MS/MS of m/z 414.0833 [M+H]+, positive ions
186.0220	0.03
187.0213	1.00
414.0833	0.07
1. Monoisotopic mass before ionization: 413.0756
2. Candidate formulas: C21H19NO4S2 (+1.1 ppm), C11H22Cl2FN3O8 (-1.9 ppm), C12H26Cl2NO8P (-3.1 ppm), C16H12ClF4N7 (-4.5 ppm), C19H16FN5OS2 (-4.9 ppm); 113 CHNOPSFCl formulas within 5 ppm
3. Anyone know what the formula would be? C21H19NO4S2
4. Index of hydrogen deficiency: 13
5. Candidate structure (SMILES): COc1ccc(S(=O)(=O)C2CN(C(=O)c3ccc(-c4cccs4)cc3)C2)cc1
6. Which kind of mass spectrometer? Orbitrap ID-X
7. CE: NCE 20
